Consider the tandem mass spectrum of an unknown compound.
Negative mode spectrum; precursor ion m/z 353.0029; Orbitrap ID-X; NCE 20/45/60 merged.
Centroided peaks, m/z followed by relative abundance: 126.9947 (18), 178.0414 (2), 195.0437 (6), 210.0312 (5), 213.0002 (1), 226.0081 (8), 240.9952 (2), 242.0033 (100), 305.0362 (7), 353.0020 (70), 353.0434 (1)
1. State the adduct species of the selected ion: [M-H]-
2. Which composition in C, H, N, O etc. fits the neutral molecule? C19H11ClO3S
3. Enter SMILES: O=C1C([S+]([O-])c2ccc(Cl)cc2)=C(O)c2cccc3cccc1c23
